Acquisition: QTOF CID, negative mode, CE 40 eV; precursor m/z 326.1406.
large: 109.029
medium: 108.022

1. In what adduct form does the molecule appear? [M-H]-
2. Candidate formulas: C19H21NO4 (+2.5 ppm), C14H30ClNOS2 (+6.5 ppm), C13H30NO2PS2 (+7.1 ppm); 39 CHNOPSFCl formulas within 10 ppm
3. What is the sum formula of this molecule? C19H21NO4
4. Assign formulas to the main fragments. 109.029 C6H5O2-, 108.022 C6H4O2-
5. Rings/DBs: 10
6. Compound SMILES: CCc1ccc(C(=O)N(C)CC2COc3ccccc3O2)c(O)c1
